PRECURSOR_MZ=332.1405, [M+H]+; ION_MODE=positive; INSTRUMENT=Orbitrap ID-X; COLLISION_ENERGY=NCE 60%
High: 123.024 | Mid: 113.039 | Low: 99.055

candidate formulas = C17H18FN3O3 (0.0 ppm), C11H24Cl2FN5O (-2.9 ppm), C12H27ClFN3S2 (+4.0 ppm); 29 CHNOPSFCl formulas within 5 ppm
formula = C17H18FN3O3
smiles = c1ccc(F)c(C(=O)N2CCC(C(=O)Nc3cc(C)on3)CC2)c1
